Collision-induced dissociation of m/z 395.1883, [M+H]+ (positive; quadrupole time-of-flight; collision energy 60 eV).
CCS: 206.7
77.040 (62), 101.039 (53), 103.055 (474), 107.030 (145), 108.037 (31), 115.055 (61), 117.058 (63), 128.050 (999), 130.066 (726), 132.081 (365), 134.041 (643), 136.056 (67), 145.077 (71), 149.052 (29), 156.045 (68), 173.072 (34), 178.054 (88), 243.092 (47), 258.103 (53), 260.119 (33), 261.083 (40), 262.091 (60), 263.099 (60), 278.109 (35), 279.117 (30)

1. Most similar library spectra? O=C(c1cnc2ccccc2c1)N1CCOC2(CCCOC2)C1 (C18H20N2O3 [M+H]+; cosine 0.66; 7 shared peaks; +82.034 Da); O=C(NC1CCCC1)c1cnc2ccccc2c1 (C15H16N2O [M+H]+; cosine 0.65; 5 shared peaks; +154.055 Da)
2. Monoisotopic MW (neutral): 394.1805
3. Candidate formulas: C22H23FN4O2 (+1.3 ppm), C19H27ClF4N2 (+2.9 ppm), C11H23FN10O5 (-6.8 ppm); 99 CHNOPSFCl formulas within 10 ppm
4. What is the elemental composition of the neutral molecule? C22H23FN4O2
5. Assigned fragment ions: 263.099 C17H12FN2+, 262.091 C17H11FN2+, 258.103 C14H13FN3O+, 178.054 C9H7FN2O+, 136.056 C8H7FN+, 134.041 C8H5FN+, 107.030 C7H4F+, 103.055 C8H7+
6. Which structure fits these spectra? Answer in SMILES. CC(=O)N1Cc2ccccc2CC1c1nc(-c2ccc(F)c(CN(C)C)c2)no1
